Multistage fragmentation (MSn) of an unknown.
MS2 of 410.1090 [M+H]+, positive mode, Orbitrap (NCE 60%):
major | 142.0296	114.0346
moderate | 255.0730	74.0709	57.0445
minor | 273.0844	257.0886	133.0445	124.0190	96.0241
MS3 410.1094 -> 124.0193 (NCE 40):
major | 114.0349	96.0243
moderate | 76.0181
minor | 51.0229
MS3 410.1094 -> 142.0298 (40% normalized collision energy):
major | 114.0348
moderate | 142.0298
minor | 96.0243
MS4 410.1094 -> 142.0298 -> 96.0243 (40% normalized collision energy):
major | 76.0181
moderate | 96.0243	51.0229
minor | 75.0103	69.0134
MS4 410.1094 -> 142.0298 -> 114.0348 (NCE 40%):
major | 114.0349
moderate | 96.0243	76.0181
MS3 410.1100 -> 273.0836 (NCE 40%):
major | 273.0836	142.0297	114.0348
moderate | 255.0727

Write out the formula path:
C17H18F2N5O3S+ -(C11H15FN4O2S)-> C6H3FNO+
C17H18F2N5O3S+ -(C2H7N3O2S)-> C15H11F2N2O+
Q: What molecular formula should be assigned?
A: C17H17F2N5O3S
Q: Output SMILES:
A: CN1C(N)=NC(C)(c2cc(NC(=O)c3ccc(F)cn3)ccc2F)CS1(=O)=O
Q: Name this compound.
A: Verubecestat
